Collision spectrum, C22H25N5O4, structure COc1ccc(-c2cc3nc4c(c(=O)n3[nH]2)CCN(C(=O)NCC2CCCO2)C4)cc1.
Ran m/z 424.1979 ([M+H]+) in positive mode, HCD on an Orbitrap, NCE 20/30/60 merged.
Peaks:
323.1136, 1.000
424.1976, 0.880
297.1346, 0.246
252.1130, 0.190
280.1081, 0.174
225.1021, 0.143
295.1190, 0.138
80.0491, 0.077
237.0896, 0.071
268.1079, 0.065
123.0549, 0.061
162.0659, 0.058
221.0947, 0.048
265.0846, 0.038
281.1037, 0.038
119.0600, 0.036
134.0709, 0.033
92.0491, 0.029
126.0545, 0.025
96.0440, 0.025
